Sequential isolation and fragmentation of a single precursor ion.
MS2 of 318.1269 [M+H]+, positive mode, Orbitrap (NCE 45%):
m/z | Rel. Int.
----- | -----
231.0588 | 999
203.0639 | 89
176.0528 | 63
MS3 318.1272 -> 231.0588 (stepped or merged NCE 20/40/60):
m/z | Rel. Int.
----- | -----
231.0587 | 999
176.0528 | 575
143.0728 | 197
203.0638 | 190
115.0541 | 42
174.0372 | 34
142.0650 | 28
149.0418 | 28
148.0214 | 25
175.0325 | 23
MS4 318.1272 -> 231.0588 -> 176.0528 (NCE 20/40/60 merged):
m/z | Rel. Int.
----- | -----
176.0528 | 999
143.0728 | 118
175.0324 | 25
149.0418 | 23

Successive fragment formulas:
C16H20N3O2S+ -(C4H9NO)-> C12H11N2OS+ -(C2HNO)-> C10H10NS+
FORMULA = C16H19N3O2S
SMILES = Nc1nc2sc3c(c2cc1C(=O)N1CCOCC1)CCCC3
